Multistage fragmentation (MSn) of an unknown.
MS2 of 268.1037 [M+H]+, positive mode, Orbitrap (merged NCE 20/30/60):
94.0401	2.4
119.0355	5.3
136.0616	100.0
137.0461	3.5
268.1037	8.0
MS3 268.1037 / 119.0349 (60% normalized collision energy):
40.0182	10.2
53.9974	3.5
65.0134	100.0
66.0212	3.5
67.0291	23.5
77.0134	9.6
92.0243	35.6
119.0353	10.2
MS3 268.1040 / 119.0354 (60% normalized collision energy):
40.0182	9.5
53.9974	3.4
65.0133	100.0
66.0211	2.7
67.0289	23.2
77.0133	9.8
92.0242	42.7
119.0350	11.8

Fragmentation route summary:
C10H14N5O4+, minus C5H11NO4 gives C5H3N4+
C10H14N5O4+, minus C5H11NO4 gives C5H3N4+
Question: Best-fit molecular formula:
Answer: C10H13N5O4
Question: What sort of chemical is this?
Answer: Nucleosides, nucleotides, and analogues > Purine nucleosides
Question: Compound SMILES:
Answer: Nc1ncnc2c1ncn2C1OC(CO)C(O)C1O
Question: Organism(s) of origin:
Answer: Crocus sativus, Ophiocordyceps sinensis, Panax ginseng, among others
